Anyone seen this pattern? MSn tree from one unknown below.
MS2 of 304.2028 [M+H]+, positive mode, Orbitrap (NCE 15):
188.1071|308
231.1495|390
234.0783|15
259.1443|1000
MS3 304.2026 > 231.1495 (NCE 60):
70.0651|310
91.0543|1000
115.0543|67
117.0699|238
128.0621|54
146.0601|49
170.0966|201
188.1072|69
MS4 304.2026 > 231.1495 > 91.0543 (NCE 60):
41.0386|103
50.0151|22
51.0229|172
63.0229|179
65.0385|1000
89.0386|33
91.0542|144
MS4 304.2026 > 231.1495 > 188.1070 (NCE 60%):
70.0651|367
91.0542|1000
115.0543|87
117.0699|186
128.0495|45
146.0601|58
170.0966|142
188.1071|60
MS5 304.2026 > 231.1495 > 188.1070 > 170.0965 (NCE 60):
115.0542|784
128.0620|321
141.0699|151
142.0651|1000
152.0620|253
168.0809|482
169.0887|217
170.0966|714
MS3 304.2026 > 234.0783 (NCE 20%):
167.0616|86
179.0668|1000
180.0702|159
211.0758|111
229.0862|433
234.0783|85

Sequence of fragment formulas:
C17H26N3O2+ -(C3H7NO)-> C14H19N2O+ -(C7H12N2O)-> C7H7+
C17H26N3O2+ -(C3H7NO)-> C14H19N2O+ -(C2H5N)-> C12H14NO+ -(H2O)-> C12H12N+
{"formula": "C17H25N3O2", "smiles": "CC(NC(=O)N1CCCC1Cc1ccccc1)C(=O)N(C)C"}
